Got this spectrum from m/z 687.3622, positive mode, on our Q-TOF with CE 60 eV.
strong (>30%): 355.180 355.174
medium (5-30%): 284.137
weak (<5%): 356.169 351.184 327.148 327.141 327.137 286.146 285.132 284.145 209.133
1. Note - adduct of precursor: [2M+Na]+
2. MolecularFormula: C17H24N4O3
3. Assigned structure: CC(=O)N1CC(C(=O)N2CCCCC2c2nnc(C3CCC3)o2)C1
